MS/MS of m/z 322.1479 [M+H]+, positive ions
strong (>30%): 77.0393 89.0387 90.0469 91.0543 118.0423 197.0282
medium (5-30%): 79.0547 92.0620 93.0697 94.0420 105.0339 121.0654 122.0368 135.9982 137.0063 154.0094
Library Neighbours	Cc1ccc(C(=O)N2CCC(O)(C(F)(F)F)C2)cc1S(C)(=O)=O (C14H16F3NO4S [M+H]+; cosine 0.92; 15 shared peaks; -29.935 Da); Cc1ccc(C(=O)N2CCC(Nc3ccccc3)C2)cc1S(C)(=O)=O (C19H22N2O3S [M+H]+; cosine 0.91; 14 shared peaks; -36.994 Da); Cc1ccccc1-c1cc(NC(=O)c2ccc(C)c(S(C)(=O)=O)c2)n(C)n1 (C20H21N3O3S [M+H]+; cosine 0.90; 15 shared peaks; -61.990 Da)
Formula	C17H23NO3S
Fragments	197.0282 C9H9O3S+, 91.0543 C7H7+, 90.0469 C7H6+
Smiles	Cc1ccc(C(=O)N(C2CCC2)C2CCC2)cc1S(C)(=O)=O
Name	N,N-dicyclobutyl-3-methanesulfonyl-4-methylbenzamide
Instrument	Bruker timsTOF Pro 2
Collision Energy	60 eV
Ccs	177.3
